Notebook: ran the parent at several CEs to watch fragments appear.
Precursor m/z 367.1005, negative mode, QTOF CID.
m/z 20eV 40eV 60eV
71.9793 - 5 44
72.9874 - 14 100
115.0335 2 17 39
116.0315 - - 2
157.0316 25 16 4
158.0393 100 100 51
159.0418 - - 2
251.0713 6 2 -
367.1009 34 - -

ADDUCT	[M-H]-
FORMULA	C16H21ClN4O2S
SMILES	CCCn1c(O)nnc1SC(C(=O)Nc1ccccc1Cl)C(C)C
